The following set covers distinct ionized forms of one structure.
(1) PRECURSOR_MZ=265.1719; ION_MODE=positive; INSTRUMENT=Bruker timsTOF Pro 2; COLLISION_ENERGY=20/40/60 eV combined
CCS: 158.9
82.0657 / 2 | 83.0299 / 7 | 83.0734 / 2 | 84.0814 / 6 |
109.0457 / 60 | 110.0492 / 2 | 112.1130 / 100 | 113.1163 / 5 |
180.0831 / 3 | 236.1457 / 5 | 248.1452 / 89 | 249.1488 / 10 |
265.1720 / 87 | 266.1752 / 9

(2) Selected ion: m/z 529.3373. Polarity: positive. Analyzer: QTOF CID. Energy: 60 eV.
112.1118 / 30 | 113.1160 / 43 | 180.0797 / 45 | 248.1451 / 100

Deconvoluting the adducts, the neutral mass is 264.1646 from 265.1719 as [M+H]+; 264.1650 from 529.3373 as [2M+H]+.
1. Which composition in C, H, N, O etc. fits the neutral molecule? C15H21FN2O
2. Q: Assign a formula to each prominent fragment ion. from the [2M+H]+ precursor, 248.1451 C15H19FNO+, 180.0797 C13H10N+, 112.1118 C7H14N+
3. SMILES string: CC(N)C1CCCN(C(=O)Cc2cccc(F)c2)C1
